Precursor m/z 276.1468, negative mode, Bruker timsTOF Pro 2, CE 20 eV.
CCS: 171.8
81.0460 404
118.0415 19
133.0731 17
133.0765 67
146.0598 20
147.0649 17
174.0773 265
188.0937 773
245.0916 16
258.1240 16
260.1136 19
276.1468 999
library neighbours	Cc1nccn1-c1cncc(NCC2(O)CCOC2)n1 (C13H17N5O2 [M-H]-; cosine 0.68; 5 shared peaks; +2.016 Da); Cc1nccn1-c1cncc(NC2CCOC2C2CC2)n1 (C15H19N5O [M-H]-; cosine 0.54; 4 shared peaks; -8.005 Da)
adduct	[M-H]-
neutral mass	277.1539
formula	C13H19N5O2
smiles	COCC(C)(O)CNc1ccc(-n2ccc(C)n2)nn1
